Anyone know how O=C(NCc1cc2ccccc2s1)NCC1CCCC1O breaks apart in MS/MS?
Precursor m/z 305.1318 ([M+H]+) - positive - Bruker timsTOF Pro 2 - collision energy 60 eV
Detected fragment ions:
big peaks (>30%):
147.027 [C9H7S+]
mid-size peaks (5-30%):
81.071 [C6H9+] / 103.055
small peaks (<5%):
77.040 [C6H5+] / 79.055 [C6H7+] / 98.097 [C6H12N+] / 115.055
